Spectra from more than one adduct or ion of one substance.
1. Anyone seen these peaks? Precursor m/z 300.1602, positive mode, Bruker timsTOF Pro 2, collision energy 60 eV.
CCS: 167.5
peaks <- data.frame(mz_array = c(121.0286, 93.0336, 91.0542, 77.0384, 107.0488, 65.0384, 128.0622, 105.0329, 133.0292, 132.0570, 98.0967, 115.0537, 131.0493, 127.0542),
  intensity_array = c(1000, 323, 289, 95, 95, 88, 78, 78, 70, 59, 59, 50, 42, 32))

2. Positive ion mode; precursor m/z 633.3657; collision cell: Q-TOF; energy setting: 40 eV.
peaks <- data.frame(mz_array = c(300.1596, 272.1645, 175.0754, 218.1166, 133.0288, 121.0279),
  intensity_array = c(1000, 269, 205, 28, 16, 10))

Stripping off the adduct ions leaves 316.1795 from 300.1602 as [M+H-NH3]+, 316.1792 from 633.3657 as [2M+H]+.
Q: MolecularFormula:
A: C18H24N2O3
Q: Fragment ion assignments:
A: from the [2M+H]+ precursor, 300.1596 C18H22NO3+, 272.1645 C17H22NO2+, 175.0754 C11H11O2+
Q: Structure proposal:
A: CN(C(=O)c1ccccc1OCC1CC1)C1(C(N)=O)CCCC1
